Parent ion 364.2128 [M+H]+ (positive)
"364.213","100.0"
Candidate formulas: C21H25N5O (-1.1 ppm), C16H25F4N5 (+2.5 ppm), C18H34FNOS2 (-2.9 ppm); 15 CHNOPSFCl formulas within 5 ppm
Based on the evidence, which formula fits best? C21H25N5O
MS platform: Orbitrap ID-X
Collision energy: NCE 20
